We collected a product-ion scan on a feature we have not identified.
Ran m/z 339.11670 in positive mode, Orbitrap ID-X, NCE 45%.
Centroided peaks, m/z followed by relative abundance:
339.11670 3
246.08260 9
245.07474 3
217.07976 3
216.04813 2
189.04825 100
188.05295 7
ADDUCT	[M+H]+
FORMULA	C19H18N2O2S
SMILES	CC(Oc1ccccc1)C(=O)NCc1ccnc(-c2ccsc2)c1
